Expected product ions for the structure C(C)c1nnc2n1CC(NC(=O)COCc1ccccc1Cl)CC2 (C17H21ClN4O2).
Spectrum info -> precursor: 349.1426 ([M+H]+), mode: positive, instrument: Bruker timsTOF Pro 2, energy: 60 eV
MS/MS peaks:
Product m/z | Rel. Int.
--- | ---
89.0391 | 17
99.0003 | 8
125.0162 | 100
150.1030 | 5
CCS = 179.5
